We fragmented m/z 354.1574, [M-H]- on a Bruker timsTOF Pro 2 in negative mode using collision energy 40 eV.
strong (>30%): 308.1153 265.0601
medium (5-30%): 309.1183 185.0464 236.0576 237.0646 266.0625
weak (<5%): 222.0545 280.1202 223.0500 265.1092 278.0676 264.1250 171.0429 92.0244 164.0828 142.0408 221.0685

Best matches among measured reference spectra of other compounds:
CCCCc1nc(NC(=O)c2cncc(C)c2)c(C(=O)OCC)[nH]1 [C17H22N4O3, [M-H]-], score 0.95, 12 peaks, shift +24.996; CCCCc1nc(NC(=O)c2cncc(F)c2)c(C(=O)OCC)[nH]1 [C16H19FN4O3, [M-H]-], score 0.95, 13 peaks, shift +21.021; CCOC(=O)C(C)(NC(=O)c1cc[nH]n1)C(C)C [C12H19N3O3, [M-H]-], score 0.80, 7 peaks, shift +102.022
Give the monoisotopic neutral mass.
355.1644
Proposed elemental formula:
C18H21N5O3
Which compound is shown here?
ethyl 2-butyl-4-{imidazo[1,2-a]pyridine-6-amido}-1H-imidazole-5-carboxylate
Give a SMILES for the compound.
CCCCc1nc(NC(=O)c2ccc3nccn3c2)c(C(=O)OCC)[nH]1
